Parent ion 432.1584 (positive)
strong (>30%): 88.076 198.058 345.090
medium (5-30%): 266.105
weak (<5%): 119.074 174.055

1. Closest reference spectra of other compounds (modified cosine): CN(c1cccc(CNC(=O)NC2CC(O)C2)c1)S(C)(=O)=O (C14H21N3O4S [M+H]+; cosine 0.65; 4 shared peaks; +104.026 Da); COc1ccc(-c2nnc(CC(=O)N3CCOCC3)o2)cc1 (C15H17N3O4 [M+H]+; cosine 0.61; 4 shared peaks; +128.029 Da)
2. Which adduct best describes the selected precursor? [M+H]+
3. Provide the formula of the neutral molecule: C21H25N3O5S
4. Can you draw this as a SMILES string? CC(C(=O)Nc1ccccc1C(=O)N1CCOCC1)N(c1ccccc1)S(C)(=O)=O
5. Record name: 2-[(methylsulfonyl)anilino]-N-[2-(4-morpholinylcarbonyl)phenyl]propanamide
6. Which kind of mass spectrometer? Orbitrap ID-X
7. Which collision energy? 20% (normalized)
